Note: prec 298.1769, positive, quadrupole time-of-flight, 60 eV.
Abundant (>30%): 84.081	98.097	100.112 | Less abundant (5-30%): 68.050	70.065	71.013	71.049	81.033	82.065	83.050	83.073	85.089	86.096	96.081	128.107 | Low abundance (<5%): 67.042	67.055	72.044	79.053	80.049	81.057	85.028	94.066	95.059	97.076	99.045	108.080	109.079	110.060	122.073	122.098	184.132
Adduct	[M+H]+
Formula	C14H23N3O4
Smiles	COCc1nc(CN2CC(C)(C)OC3(CCOC3)C2)no1
